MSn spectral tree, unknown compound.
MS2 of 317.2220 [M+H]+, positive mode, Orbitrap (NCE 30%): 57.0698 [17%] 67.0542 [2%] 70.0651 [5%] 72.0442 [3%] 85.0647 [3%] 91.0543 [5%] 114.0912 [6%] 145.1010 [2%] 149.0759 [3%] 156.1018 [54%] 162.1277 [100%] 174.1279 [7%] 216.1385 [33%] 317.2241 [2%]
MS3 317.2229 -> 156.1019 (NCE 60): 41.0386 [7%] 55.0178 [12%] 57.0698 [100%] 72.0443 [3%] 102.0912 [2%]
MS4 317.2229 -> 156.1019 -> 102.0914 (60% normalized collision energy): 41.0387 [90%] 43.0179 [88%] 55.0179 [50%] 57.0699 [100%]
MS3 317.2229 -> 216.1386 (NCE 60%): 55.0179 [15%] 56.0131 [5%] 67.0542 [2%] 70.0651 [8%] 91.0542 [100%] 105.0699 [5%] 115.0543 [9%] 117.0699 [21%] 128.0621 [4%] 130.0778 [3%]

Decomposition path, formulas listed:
C19H29N2O2+ -(C11H15N)-> C8H14NO2+ -(C3H2O)-> C5H12NO+
C19H29N2O2+ -(C5H11NO)-> C14H18NO+
{"formula": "C19H28N2O2", "smiles": "CC(C)(C)C(=O)NCCC(=O)N1CCCC1Cc1ccccc1", "name": "N-[3-(2-benzylpyrrolidin-1-yl)-3-oxopropyl]-2,2-dimethylpropanamide"}
